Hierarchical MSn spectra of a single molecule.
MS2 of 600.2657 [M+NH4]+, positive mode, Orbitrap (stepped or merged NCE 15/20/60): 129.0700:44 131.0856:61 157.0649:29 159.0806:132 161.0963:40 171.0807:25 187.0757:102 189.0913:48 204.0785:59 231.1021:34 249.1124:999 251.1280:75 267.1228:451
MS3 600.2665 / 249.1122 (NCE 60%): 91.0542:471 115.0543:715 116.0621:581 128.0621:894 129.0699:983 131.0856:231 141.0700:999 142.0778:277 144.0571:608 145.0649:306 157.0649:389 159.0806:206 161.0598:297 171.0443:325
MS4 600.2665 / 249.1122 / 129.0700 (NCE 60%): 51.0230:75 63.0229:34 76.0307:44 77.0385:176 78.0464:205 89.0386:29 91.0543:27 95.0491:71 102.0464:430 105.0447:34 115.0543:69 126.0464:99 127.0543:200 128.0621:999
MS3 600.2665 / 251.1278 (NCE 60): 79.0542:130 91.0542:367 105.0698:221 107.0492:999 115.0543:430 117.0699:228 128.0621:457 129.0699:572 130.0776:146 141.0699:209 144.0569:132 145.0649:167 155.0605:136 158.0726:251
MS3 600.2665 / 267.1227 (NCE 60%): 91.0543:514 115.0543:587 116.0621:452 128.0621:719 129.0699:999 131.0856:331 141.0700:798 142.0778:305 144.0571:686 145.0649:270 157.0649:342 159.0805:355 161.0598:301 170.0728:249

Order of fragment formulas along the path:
C28H42NO13+, minus C14H25NO9 gives C14H17O4+
C28H42NO13+, minus C14H23NO9 gives C14H19O4+
C28H42NO13+, minus C14H23NO8 gives C14H19O5+
Formula: C28H38O13
Smiles: COc1cc(C2c3c(cc(OC)c(O)c3OC)CC(COC3OC(CO)C(O)C(O)C3O)C2CO)cc(OC)c1O
